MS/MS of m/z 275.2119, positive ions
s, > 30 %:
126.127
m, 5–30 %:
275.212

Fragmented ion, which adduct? [M+H]+. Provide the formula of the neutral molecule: C17H26N2O. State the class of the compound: Amino acids, peptides, and analogues. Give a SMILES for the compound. CCCN1CCCCC1C(=O)Nc1c(C)cccc1C. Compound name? Ropivacaine. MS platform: Orbitrap ID-X. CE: NCE 20%.
